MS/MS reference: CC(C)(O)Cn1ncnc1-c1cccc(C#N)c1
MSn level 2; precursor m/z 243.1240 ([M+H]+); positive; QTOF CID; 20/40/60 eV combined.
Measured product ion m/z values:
STRONG, over 30%	171.067 [C9H7N4+]
MEDIUM, 5 to 30%	102.034 [C7H4N+]; 129.045 [C8H5N2+]; 144.056 [C8H6N3+]; 243.125 [C13H15N4O+]
WEAK, up to 5%	116.050; 117.046; 130.044
Collision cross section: 161.9
